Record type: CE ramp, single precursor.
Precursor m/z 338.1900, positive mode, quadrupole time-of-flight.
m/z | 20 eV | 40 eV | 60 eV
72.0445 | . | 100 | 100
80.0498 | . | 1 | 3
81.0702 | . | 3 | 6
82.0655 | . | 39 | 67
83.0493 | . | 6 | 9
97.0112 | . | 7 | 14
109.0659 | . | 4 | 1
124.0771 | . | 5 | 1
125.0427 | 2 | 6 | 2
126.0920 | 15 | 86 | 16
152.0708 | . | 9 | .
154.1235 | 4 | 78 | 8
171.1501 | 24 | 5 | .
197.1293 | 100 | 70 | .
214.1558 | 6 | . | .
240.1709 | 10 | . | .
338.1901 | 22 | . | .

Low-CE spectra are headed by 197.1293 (C10H17N2O2+); high-CE spectra are headed by 72.0445 (C3H6NO+).
Q: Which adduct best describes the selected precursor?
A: [M+H]+
Q: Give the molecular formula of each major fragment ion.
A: 197.1293 C10H17N2O2+; 171.1501 C9H19N2O+; 154.1235 C9H16NO+; 126.0920 C7H12NO+; 97.0112 C5H5S+; 82.0655 C5H8N+; 72.0445 C3H6NO+
Q: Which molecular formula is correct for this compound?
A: C17H27N3O2S
Q: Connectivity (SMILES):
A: CC(Cc1cccs1)NC(=O)N1CCC(CC(=O)N(C)C)CC1
